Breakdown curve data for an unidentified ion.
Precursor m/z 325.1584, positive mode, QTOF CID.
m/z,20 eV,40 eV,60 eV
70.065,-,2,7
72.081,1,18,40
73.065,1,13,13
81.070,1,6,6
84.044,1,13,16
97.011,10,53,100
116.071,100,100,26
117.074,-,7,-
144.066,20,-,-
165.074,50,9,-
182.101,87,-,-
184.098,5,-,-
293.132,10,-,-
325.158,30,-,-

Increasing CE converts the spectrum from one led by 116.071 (C5H10NO2+) to one led by 97.011 (C5H5S+).
Note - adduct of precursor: [M+H]+. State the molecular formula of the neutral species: C16H24N2O3S. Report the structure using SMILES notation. COC(=O)NC(C)(C)C(=O)NCC1(c2cccs2)CCCC1.
